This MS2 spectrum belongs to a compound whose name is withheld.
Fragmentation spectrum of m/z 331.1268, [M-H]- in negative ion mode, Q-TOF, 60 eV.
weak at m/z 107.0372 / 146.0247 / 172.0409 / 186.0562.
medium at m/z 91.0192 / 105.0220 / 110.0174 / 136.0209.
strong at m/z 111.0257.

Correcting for [M-H]-, the parent compound comes out at 331.1268 + 1.0073 = 332.1341 Da.
formula_candidates=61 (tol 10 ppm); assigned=C18H18F2N2O2; error=+1.3 ppm; rdbe=10
Here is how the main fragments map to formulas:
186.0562 C11H8NO2-, loss of C7H9F2N
146.0247 C8H4NO2-, loss of C10H13F2N
136.0209 C7H3FNO-, loss of C11H14FNO
111.0257 C6H4FO-, loss of C12H13FN2O
110.0174 C6H3FO-, loss of C12H14FN2O
105.0220 C6H3NO-, loss of C12H14F2NO
91.0192 C6H3O-, loss of C12H14F2N2O
Structural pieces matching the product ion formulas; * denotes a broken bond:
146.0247 *CNC(=O)c1ccc(O)cc1*
136.0209 *NC(=O)c1ccc(*)cc1F
111.0257 *c1ccc(O)cc1F
110.0174 *c1ccc(O)cc1F
Our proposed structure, O=C(NCC1CCN(c2ccccc2F)C1)c1ccc(O)cc1F, matches the formula C18H18F2N2O2.
Note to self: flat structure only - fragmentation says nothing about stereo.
